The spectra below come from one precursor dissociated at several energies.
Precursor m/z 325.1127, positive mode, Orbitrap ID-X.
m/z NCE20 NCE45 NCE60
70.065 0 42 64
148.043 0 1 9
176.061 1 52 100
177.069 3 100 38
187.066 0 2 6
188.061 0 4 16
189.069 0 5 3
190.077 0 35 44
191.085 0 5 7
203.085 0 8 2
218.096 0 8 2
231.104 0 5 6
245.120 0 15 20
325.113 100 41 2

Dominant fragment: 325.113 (C14H18FN4O2S+) at low energy, 176.061 (C9H7FN3+) at high energy.
Note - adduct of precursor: [M+H]+. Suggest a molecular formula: C14H17FN4O2S. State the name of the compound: N-[1-(6-fluoroquinazolin-4-yl)pyrrolidin-3-yl]-N-methylmethanesulfonamide. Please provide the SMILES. CN(C1CCN(c2ncnc3ccc(F)cc23)C1)S(C)(=O)=O.
